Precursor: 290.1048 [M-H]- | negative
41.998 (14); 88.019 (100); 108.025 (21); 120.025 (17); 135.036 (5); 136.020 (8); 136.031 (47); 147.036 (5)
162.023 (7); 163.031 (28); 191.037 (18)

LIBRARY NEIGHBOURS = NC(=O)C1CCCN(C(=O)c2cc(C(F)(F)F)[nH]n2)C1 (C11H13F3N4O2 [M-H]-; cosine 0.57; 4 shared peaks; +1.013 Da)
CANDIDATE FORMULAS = C16H13N5O (+0.2 ppm), C10H20F3NO3S (+1.6 ppm), C16H21NS2 (+1.8 ppm), C9H19F2NO7 (-3.0 ppm), C13H14FN5O2 (-3.7 ppm); 15 CHNOPSFCl formulas within 5 ppm
FORMULA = C13H14FN5O2
FRAGMENTS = 136.031 C6H3FN3-; 41.998 CNO-
SMILES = O=C(NCC(=O)N1CCCC1)c1cc(F)cc2n[nH]nc12
INSTRUMENT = Orbitrap ID-X
COLLISION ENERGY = NCE 60
